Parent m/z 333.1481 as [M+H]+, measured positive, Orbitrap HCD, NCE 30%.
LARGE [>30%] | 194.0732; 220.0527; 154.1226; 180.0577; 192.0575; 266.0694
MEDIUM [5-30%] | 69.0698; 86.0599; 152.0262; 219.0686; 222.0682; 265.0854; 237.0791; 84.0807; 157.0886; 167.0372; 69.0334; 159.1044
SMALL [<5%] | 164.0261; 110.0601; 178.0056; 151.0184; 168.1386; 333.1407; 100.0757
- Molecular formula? C17H21ClN4O
- Give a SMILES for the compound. CCCc1c(C(=O)NC2CCCC2)nnn1-c1ccc(Cl)cc1
